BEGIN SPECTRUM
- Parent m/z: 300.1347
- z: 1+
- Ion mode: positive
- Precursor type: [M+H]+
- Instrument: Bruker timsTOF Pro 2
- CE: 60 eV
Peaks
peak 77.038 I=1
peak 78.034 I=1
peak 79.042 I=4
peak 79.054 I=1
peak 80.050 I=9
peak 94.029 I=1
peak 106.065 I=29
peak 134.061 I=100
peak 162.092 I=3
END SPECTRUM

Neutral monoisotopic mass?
299.1270
Which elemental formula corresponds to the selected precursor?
C16H18N3O3+
What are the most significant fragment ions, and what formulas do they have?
134.061 C8H8NO+, 106.065 C7H8N+, 80.050 C5H6N+, 79.042 C5H5N+
From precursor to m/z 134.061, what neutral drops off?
C8H10N2O2
Neutral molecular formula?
C16H17N3O3
Double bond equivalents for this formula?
10
Please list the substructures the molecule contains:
amide; phenol; pyridine
Compound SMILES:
O=C(NC1CCCOC1c1ccncc1)c1cncc(O)c1
